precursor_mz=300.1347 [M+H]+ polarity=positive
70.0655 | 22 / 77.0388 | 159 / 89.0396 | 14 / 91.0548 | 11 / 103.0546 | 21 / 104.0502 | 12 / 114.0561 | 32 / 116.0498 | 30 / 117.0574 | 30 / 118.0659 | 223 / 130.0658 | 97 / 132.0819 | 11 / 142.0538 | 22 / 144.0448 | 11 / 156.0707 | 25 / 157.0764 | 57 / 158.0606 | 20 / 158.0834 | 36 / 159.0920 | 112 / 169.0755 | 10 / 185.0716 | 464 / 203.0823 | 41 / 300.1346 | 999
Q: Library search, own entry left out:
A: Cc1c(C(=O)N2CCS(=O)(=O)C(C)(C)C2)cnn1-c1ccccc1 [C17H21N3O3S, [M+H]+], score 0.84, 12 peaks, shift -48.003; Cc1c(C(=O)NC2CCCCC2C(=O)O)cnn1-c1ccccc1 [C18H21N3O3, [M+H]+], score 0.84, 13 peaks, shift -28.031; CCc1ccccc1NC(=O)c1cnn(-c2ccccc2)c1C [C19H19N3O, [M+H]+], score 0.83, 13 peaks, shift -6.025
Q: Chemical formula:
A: C16H17N3O3
Q: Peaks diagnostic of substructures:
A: 77.0388 = phenyl
Q: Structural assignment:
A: Cc1c(C(=O)N(CC(=O)O)C2CC2)cnn1-c1ccccc1
Q: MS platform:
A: Bruker timsTOF Pro 2
Q: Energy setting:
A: stepped 20/40/60 eV
Q: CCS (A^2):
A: 170.8
